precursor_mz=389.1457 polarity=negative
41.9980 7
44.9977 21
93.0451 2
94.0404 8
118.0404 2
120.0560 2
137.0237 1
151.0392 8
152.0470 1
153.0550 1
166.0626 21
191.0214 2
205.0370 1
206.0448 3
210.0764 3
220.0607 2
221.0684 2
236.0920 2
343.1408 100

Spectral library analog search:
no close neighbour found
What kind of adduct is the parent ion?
[M+HCOO]-
Uncharged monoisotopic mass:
344.1485
Which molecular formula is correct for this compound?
C17H20N4O4
Can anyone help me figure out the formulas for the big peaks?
343.1408 C17H19N4O4-; 151.0392 C8H7O3-; 94.0404 C4H4N3-
Neutral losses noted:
CH2O2 (formic acid from the adduct) to 343.1408
Structure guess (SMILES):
COc1cc(C(=O)NC2CN(c3cnccn3)C2)cc(OC)c1OC
Compound:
3,4,5-trimethoxy-N-[1-(pyrazin-2-yl)azetidin-3-yl]benzamide
Which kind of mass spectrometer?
Orbitrap ID-X
Collision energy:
stepped or merged NCE 15/20/60
